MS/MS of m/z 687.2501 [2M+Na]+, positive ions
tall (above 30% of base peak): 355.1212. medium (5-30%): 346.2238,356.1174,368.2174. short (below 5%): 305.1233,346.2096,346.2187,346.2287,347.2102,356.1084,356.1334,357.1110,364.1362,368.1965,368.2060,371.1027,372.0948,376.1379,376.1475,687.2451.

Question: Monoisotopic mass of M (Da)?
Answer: 332.1307
Question: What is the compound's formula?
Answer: C16H20N4O2S
Question: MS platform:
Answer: Bruker timsTOF Pro 2
Question: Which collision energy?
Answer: 20 eV
Question: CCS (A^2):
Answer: 254.7
